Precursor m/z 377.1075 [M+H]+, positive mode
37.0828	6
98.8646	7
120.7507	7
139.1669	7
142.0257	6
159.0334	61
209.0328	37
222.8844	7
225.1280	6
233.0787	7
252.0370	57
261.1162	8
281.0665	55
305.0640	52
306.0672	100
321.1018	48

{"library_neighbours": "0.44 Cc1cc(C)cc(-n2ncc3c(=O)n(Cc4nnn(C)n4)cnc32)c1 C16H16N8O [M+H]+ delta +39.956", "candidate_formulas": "C15H11F3N8O (-1.5 ppm), C12H26ClN2O5PS (+3.6 ppm), C9H16ClF3N8O3 (+4.3 ppm); 145 CHNOPSFCl formulas within 10 ppm", "formula": "C15H11F3N8O", "precursor_ion": "C15H12F3N8O+", "fragments": "281.0665 C12H8F3N4O+", "smiles": "Cn1nnc(Cn2cnc3c(cnn3-c3cccc(C(F)(F)F)c3)c2=O)n1", "instrument": "Bruker timsTOF Pro 2", "collision_energy": "20/40/60 eV combined", "ccs": "184.6"}
